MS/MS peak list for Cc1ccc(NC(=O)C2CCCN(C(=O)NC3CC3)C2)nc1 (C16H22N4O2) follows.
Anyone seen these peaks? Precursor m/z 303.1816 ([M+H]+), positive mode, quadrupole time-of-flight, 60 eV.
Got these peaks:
92.050 [100] = C6H6N+ | 135.056 [43] = C7H7N2O+ | 121.076 [32] = C7H9N2+ | 84.081 [29] = C5H10N+ | 109.076 [26] = C6H9N2+ | 133.076 [17] = C8H9N2+ | 161.071 [15] = C9H9N2O+ | 65.039 [11] = C5H5+ | 112.076 [8] = C6H10NO+ | 94.065 [6] = C6H8N+ | 67.054 [6] = C5H7+ | 82.065 [5] = C5H8N+
Collision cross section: 170.9
